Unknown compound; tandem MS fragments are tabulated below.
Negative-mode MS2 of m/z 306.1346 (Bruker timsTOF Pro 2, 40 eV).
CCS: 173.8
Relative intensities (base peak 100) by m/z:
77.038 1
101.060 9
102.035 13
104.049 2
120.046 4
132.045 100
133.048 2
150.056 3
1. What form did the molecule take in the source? [M-H]-
2. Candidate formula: C16H21NO5
3. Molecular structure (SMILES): O=C(O)CCNC(=O)c1ccccc1COC1CCOCC1
4. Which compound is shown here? 3-({2-[(oxan-4-yloxy)methyl]phenyl}formamido)propanoic acid
